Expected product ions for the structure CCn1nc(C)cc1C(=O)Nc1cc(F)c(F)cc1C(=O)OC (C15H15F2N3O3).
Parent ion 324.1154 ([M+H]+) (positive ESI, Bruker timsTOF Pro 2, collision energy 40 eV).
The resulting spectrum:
Product m/z	Abund	ion
109.040	100	C5H5N2O+
137.072	5
156.027	2	C7H4F2NO+
182.005	14	C8H2F2NO2+
264.059	12	C12H8F2N3O2+
CCS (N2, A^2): 174.7
